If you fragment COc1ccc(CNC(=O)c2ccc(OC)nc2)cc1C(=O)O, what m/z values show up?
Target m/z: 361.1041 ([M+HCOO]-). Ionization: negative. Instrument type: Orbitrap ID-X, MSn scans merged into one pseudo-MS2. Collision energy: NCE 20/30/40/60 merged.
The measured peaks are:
41.998:999 44.998:686 151.051:985 271.110:394
